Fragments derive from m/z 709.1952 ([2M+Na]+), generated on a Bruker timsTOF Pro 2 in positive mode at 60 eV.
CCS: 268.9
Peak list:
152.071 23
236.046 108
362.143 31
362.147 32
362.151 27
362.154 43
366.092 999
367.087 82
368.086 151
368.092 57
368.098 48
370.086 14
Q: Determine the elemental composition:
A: C14H21N3O3S2
Q: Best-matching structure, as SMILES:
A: COCc1nc(C(=O)N2CSCC2C(=O)NC(C)(C)C)cs1
